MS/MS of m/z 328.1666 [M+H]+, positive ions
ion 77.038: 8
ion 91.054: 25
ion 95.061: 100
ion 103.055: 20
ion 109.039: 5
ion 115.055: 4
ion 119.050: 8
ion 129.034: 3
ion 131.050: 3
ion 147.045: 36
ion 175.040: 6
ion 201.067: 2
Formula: C18H21N3O3
Assign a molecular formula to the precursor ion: C18H22N3O3+
Annotate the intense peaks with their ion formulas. 147.045 C9H7O2+; 103.055 C8H7+; 95.061 C5H7N2+; 91.054 C7H7+; 77.038 C6H5+
Translate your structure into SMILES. CCOc1cccc2c1OCC(C(=O)N(C)Cc1cnn(C)c1)=C2
What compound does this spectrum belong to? 8-ethoxy-N-methyl-N-[(1-methyl-1H-pyrazol-4-yl)methyl]-2H-chromene-3-carboxamide
Instrument: Bruker timsTOF Pro 2
Which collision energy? 60 eV
CCS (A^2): 187.7
